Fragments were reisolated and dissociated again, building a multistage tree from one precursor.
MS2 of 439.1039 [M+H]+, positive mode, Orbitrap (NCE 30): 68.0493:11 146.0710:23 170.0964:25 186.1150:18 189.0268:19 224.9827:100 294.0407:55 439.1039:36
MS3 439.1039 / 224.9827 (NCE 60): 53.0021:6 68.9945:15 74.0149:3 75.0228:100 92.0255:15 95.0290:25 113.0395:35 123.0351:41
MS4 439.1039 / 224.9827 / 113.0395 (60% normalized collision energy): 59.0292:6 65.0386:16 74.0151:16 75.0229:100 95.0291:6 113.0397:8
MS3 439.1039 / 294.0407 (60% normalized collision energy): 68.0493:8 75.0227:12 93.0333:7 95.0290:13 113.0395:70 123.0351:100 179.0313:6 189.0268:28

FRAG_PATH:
C19H18F3N4O3S+, minus C12H14N4 gives C7H4F3O3S+
C19H18F3N4O3S+, minus C8H7N3 gives C11H11F3NO3S+
formula	C19H17F3N4O3S
smiles	O=S(=O)(c1ccc(OC(F)(F)F)cc1)N1CCC(n2cc(-c3ccccc3)nn2)C1
